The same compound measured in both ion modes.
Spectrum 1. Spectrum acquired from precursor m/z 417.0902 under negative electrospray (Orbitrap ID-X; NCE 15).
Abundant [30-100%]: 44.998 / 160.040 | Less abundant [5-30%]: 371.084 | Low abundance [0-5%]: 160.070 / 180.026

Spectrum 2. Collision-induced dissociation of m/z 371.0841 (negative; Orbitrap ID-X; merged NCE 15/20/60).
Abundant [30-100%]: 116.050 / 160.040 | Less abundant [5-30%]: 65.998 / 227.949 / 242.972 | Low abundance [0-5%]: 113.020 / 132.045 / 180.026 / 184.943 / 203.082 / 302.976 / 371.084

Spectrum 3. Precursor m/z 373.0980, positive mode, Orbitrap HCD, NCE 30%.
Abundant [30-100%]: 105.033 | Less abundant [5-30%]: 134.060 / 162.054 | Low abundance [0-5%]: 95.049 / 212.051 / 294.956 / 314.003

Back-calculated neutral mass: 372.0920 from 417.0902 as [M+HCOO]-, 372.0914 from 371.0841 as [M-H]-, 372.0907 from 373.0980 as [M+H]+.
Empirical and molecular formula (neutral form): C19H14F2N2O4. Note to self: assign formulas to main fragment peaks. from the [M+H]+ precursor, 162.054 C9H8NO2+, 134.060 C8H8NO+, 105.033 C7H5O+. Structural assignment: O=C(CNC(=O)c1ccccc1)OCc1cc(-c2ccc(F)cc2F)on1.
